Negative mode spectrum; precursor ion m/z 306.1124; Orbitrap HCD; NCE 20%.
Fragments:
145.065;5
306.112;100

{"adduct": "[M-H]-", "neutral_mass": "307.1208", "candidate_formulas": "C14H18ClN5O (-1.0 ppm), C6H20Cl2FN9 (-1.9 ppm), C17H19F2NS (-3.1 ppm), C19H17NO3 (-3.8 ppm); 21 CHNOPSFCl formulas within 5 ppm", "formula": "C19H17NO3", "precursor_ion": "C19H16NO3-", "fragments": "145.065 C10H9O-", "smiles": "c1cccc(C2C(C(C)=O)=C(O)C(=O)N2Cc2ccccc2)c1"}
